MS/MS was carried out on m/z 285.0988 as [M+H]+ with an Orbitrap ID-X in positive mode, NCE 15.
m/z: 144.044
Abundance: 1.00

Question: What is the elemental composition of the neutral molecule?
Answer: C14H12N4O3
Question: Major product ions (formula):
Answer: 144.044 C9H6NO+
Question: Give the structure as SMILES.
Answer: COC(=O)c1[nH]ncc1NC(=O)c1ccc2cc[nH]c2c1
